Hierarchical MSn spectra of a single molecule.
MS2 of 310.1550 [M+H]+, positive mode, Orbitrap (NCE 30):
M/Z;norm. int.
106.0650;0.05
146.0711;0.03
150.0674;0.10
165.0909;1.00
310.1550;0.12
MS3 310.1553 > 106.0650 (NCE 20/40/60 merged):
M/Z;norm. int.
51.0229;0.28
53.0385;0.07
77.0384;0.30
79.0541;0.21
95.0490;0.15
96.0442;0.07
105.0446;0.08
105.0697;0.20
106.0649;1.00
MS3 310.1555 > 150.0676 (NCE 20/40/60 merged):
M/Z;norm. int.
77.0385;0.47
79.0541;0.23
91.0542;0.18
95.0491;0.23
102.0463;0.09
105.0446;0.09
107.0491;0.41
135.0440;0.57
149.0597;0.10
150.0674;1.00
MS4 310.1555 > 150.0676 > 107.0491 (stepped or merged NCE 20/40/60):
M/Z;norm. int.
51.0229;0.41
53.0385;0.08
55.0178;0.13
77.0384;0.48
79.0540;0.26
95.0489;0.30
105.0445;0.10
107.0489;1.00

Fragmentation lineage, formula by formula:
C18H20N3O2+ -(C9H10N3)-> C9H10O2+ -(C2H3O)-> C7H7O+
1. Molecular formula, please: C18H19N3O2
2. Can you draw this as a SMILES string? COc1ccc(CCNc2cnc3ccccc3n2)cc1OC
